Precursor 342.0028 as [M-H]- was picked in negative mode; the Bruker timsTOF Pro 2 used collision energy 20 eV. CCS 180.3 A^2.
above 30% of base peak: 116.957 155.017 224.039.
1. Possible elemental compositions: C14H14ClNO3S2 (-0.8 ppm), C7H10F5N3O3S2 (+5.0 ppm), C15H3F6NO2 (+9.6 ppm); 112 CHNOPSFCl formulas within 10 ppm
2. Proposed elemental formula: C14H14ClNO3S2
3. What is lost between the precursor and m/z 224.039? C4H3ClS
4. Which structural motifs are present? amide; sulfone; benzene ring; thiophene; aryl chloride
5. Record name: 3-chloro-N-[1-(4-methanesulfonylphenyl)ethyl]thiophene-2-carboxamide
6. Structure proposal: CC(NC(=O)c1sccc1Cl)c1ccc(S(C)(=O)=O)cc1
